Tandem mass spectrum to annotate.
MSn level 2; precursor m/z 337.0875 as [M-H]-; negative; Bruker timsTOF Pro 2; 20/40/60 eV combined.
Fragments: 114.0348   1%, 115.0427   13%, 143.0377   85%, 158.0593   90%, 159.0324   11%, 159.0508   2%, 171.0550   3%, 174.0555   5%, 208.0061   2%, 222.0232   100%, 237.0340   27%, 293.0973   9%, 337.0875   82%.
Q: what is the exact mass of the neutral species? 338.0936
What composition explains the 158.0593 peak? C10H8NO-
Which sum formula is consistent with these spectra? C15H18N2O5S
Structure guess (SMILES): c1cc(OC)c2cccnc2c1S(=O)(=O)NC(C(=O)O)C(C)C
